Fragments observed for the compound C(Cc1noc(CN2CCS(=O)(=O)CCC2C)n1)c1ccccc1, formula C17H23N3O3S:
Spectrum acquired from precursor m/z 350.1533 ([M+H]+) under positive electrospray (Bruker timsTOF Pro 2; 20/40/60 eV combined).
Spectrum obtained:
176.075 1.00 [C7H14NO2S+]; 122.028 0.09 [C3H8NO2S+]; 104.017 0.06 [C3H6NOS+]
Collision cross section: 173.7
